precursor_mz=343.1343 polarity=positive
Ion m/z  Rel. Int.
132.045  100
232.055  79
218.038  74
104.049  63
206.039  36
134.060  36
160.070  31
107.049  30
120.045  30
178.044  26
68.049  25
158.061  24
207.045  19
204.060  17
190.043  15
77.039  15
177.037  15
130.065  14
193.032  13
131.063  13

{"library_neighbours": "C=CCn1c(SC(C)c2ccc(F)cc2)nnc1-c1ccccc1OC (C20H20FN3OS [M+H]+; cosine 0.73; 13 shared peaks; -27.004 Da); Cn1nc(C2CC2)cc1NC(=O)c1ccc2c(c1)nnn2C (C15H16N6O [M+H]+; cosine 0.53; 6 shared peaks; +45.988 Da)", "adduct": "[M+H]+", "formula": "C16H18N6OS", "precursor_ion": "C16H19N6OS+", "fragments": "232.055 C11H10N3OS+, 218.038 C10H8N3OS+, 206.039 C9H8N3OS+, 178.044 C8H8N3S+, 107.049 C7H7O+", "groups": "methoxy, thioether, benzene ring", "smiles": "C=CCn1c(SCc2cn(C)nn2)nnc1-c1ccccc1OC", "name": "3-(2-methoxyphenyl)-5-{[(1-methyl-1H-1,2,3-triazol-4-yl)methyl]sulfanyl}-4-(prop-2-en-1-yl)-4H-1,2,4-triazole", "instrument": "Bruker timsTOF Pro 2", "collision_energy": "60 eV", "ccs": "179.0"}
